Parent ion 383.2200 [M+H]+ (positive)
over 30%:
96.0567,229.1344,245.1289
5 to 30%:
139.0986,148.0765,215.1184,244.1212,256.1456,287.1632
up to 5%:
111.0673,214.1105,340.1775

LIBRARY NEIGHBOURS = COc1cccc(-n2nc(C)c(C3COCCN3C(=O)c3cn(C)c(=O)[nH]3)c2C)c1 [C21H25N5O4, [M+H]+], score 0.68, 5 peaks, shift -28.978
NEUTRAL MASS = 382.2117
FORMULA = C20H26N6O2
FRAGMENTS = 256.1456 C15H18N3O+, 245.1289 C14H17N2O2+, 244.1212 C12H14N5O+, 229.1344 C14H17N2O+, 215.1184 C13H15N2O+, 148.0765 C9H10NO+, 139.0986 C6H11N4+, 96.0567 C4H6N3+
SMILES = COc1cccc(-n2nc(C)c(C3COCCN3Cc3cnn(C)n3)c2C)c1
INSTRUMENT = Bruker timsTOF Pro 2
COLLISION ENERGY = 40 eV
CCS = 196.8
